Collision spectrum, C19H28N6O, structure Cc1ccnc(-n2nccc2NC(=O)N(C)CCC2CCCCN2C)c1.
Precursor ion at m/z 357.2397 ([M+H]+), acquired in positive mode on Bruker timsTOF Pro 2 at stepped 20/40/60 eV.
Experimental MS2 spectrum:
over 30%: 201.078 [C10H9N4O+]
5 to 30%: 92.051 [C6H6N+],126.129 [C8H16N+],157.171 [C9H21N2+],357.240 [C19H29N6O+]
up to 5%: 98.097 [C6H12N+],145.077
